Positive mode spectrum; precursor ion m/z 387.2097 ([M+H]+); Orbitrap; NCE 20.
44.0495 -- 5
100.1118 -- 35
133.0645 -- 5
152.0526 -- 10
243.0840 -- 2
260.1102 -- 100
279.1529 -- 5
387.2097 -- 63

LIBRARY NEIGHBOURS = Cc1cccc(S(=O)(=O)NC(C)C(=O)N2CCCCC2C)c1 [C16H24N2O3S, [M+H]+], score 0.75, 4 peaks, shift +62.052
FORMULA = C22H30N2O2S
FRAGMENTS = 260.1102 C15H18NOS+; 152.0526 C8H10NS+; 100.1118 C6H14N+
CLASS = Carboxylic acids and derivatives / Amino acids, peptides, and analogues
GROUPS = amide, secondary amine, benzene ring, thiophene
NAME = RU-SKI 43
SMILES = CCC(C)CNCC(=O)N1CCc2sccc2C1COc1cccc(C)c1
